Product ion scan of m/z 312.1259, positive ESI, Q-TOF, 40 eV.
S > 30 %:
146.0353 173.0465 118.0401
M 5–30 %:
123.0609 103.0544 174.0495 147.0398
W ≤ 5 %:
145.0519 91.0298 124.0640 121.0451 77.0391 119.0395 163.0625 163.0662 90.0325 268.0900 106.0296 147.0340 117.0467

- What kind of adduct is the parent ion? [M+H]+
- What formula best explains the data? C16H14FN5O
- SMILES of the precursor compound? c1(CCNC(=O)c2cccnc2-n2cncn2)ccc(F)cc1
